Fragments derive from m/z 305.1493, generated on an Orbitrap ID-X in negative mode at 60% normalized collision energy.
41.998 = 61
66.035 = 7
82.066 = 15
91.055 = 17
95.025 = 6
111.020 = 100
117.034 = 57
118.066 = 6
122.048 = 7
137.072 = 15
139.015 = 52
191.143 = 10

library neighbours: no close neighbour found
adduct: [M-H]-
candidate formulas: C17H23FN2S (-0.1 ppm), C10H23N6O3P (-1.1 ppm), C15H25F2O2P (+1.8 ppm), C16H22N2O4 (-4.5 ppm), C19H24ClF (+5.0 ppm); 13 CHNOPSFCl formulas within 5 ppm
formula: C16H22N2O4
fragments: 139.015 C5H3N2O3-, 117.034 C8H5O-, 111.020 C4H3N2O2-, 91.055 C7H7-, 41.998 CNO-
name: Diatretol
smiles: COC1(CC(C)C)NC(=O)C(O)(Cc2ccccc2)NC1=O
reported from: Lepista sordida, Clitocybe diatreta
